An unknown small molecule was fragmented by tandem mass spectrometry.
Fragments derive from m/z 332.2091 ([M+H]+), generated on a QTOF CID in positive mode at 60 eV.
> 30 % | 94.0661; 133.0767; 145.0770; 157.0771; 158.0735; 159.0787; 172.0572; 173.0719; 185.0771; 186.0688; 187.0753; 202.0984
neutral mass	331.2008
formula	C17H25N5O2
rdbe	8
smiles	COC1CCN(Cc2cn(C)nc2C(=O)NCCc2ccc[nH]2)C1
